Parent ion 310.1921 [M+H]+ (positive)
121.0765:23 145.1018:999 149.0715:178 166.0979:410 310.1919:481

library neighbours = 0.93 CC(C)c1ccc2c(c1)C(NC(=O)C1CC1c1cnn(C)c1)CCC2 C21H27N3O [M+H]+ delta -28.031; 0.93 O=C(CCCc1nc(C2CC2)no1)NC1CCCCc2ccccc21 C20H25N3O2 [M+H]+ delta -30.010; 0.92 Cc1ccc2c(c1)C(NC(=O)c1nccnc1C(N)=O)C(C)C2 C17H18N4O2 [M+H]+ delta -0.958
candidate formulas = C16H24FN3O2 (-1.4 ppm), C19H23N3O (+2.3 ppm), C18H28ClNO (-3.6 ppm), C14H23F4N3 (+6.5 ppm), C12H28N3O4P (+10.0 ppm); 16 CHNOPSFCl formulas within 10 ppm
formula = C19H23N3O
smiles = C1CCC(NC(=O)C2CC2c2cnn(C)c2)c2cc(C)ccc21
instrument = Bruker timsTOF Pro 2
collision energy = 20 eV
ccs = 180.8
